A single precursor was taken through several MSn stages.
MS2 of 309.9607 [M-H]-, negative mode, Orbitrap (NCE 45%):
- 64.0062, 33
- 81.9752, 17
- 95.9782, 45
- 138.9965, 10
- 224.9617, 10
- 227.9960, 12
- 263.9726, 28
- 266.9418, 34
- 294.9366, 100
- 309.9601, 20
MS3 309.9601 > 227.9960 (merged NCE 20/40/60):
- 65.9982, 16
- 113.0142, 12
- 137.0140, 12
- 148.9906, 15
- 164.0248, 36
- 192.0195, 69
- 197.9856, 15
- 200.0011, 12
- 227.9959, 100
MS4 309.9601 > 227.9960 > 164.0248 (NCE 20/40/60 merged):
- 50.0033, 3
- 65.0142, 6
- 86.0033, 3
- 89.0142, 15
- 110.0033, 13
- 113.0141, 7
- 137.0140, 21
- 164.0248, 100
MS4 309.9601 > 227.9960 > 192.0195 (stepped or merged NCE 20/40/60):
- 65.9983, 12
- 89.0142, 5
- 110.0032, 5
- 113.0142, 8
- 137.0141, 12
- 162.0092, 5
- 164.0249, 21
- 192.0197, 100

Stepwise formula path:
C12H6Cl2N3OS- -(CH3ClS)-> C11H3ClN3O- -(ClH)-> C11H2N3O-
{"formula": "C12H7Cl2N3OS", "smiles": "CSc1nc(-c2ccc(Cl)cc2Cl)[nH]c(=O)c1C#N"}
